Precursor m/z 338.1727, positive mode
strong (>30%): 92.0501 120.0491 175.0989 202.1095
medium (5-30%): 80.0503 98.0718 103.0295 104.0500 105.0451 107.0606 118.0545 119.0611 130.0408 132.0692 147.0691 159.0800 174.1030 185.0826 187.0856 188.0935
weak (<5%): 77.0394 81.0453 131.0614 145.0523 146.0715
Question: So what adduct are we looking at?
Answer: [M+H]+
Question: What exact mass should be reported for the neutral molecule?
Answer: 337.1651
Question: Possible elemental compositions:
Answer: C15H28ClNO5 (-0.5 ppm), C17H19N7O (+0.9 ppm), C14H28FN3OS2 (-1.1 ppm); 38 CHNOPSFCl formulas within 10 ppm
Question: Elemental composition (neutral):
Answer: C17H19N7O
Question: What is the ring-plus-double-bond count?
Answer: 12
Question: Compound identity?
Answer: 5-[7-(5-ethyl-4H-1,2,4-triazol-3-yl)-2H,4H,5H,6H,7H-pyrazolo[4,3-c]pyridine-5-carbonyl]-2-methylpyridine
Question: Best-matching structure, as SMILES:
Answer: CCc1nnc(C2CN(C(=O)c3ccc(C)nc3)Cc3c[nH]nc32)[nH]1
Question: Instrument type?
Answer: Bruker timsTOF Pro 2
Question: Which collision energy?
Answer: 60 eV
Question: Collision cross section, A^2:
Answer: 180.9
